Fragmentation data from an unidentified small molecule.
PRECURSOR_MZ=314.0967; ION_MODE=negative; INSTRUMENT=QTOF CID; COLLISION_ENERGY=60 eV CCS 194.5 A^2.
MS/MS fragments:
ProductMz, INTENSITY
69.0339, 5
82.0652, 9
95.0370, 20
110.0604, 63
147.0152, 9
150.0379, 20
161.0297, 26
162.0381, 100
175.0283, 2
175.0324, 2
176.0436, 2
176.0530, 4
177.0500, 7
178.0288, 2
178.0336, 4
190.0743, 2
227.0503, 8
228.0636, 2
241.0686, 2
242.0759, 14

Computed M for [M-H]-: 314.0967 + 1.0073 = 315.1040
Entry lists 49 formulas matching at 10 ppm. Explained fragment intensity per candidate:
C16H17N3O2S -0.5 ppm, 99%
C13H15F2N3O4 +2.9 ppm, 99%
C13H18FN3O3S -4.2 ppm, 99%
C9H14FN9OS +4.4 ppm, 99%
No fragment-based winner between C16H17N3O2S and C13H15F2N3O4; C16H17N3O2S is assigned (-0.5 ppm, RDBE 10).
My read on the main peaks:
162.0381 C9H8NS-, loss of C7H8N2O2
161.0297 C9H7NS-, loss of C7H9N2O2
150.0379 C8H8NS-, loss of C8H8N2O2
110.0604 C6H8NO-, loss of C10H8N2OS
95.0370 C5H5NO-, loss of C11H11N2OS
Matched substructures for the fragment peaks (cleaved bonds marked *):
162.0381 *c1nc2c(C)cc(C)cc2s1
161.0297 *c1nc2c(C)cc(C)cc2s1
110.0604 *c1oc(CC)nc1C
Match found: C16H17N3O2S / CCc1nc(C)c(C(=O)Nc2nc3c(C)cc(C)cc3s2)o1
